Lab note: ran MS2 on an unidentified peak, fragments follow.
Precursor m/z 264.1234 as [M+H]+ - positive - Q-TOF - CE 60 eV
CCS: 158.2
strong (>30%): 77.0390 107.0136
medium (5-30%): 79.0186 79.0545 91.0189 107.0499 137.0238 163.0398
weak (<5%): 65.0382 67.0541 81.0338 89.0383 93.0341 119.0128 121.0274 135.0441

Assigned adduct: [M+H]+. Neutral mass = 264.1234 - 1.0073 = 263.1161 Da.
The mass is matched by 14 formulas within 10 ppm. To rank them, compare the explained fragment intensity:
C14H17NO4 +1.4 ppm, 99%
C7H17N7O2S -1.2 ppm, 48%
C12H19F2NOS +2.2 ppm, 48%
C8H18N5O3P +5.3 ppm, 48%
C7H14FN7O3 +7.3 ppm, 48%
Most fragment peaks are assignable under C14H17NO4, so it is kept (+1.4 ppm, RDBE 7).
Key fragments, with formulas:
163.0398 C9H7O3+, loss of C5H11NO
137.0238 C7H5O3+, loss of C7H13NO
107.0499 C7H7O+, loss of C7H11NO3
107.0136 C6H3O2+, loss of C8H15NO2
79.0545 C6H7+, loss of C8H11NO4
79.0186 C5H3O+, loss of C9H15NO3
77.0390 C6H5+, loss of C8H13NO4; phenyl
With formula C14H17NO4, the structure that explains the spectrum is CC1(O)CC(NC(=O)c2cccc3c2OCCO3)C1.
